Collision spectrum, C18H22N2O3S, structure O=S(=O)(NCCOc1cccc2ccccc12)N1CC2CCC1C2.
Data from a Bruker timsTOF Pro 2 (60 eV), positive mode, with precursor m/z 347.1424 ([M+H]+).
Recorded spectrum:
less abundant (5-30%):
130.066
abundant (above 30% of base peak):
77.039 [C6H5+]; 79.055 [C6H7+]; 81.071 [C6H9+]; 96.081 [C6H10N+]; 115.055 [C9H7+]; 127.055 [C10H7+]; 128.062 [C10H8+]; 129.070 [C10H9+]; 144.057 [C10H8O+]; 145.065 [C10H9O+]; 156.082 [C11H10N+]
